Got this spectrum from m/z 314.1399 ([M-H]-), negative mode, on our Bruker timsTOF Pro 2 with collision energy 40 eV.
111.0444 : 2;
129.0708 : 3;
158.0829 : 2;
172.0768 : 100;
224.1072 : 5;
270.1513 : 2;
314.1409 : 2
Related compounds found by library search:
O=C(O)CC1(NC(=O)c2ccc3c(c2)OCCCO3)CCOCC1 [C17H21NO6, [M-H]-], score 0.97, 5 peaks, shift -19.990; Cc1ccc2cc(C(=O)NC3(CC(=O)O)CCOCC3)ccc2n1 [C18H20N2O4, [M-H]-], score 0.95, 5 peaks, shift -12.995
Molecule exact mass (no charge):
315.1471
Candidate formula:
C18H21NO4
Which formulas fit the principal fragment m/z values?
224.1072 C15H14NO-; 172.0768 C11H10NO-; 129.0708 C10H9-
Any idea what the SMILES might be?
O=C(O)CC1(NC(=O)C2C3Cc4ccccc4C32)CCOCC1
What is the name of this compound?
2-(4-{1H,1aH,6H,6aH-cyclopropa[a]indene-1-amido}oxan-4-yl)acetic acid
